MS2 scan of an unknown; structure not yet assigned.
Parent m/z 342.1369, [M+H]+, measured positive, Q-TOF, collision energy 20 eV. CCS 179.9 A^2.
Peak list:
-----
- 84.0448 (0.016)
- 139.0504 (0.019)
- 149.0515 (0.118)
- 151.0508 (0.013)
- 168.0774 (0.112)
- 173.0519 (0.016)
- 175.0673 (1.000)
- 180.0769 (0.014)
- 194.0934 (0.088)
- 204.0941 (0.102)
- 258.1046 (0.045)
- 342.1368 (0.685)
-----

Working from [M+H]+: M = 342.1369 - 1.0073 = 341.1296 Da.
Accurate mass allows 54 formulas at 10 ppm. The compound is C17H16FN5O2 (+2.4 ppm, 12 rings plus double bonds).
Product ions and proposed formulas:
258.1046 C14H13FN3O+, loss of C3H4N2O
204.0941 C11H11FN3+, loss of C6H6N2O2
194.0934 C9H12N3O2+, loss of C8H5FN2
175.0673 C10H8FN2+, loss of C7H9N3O2
168.0774 C7H10N3O2+, loss of C10H7FN2
149.0515 C8H6FN2+, loss of C9H11N3O2
Structural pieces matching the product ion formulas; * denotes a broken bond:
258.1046 *C1CC(=O)N(C2CN(c3cccc(F)c3C#N)C2)C1
204.0941 *CN(*)C1CN(c2cccc(F)c2C#N)C1
175.0673 *C1CN(c2cccc(F)c2C#N)C1
168.0774 *N1CC(c2nc(C)no2)CC1=O
Thus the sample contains 2-fluoro-6-{3-[4-(3-methyl-1,2,4-oxadiazol-5-yl)-2-oxopyrrolidin-1-yl]azetidin-1-yl}benzonitrile (C17H16FN5O2), drawn as Cc1noc(C2CC(=O)N(C3CN(c4cccc(F)c4C#N)C3)C2)n1.
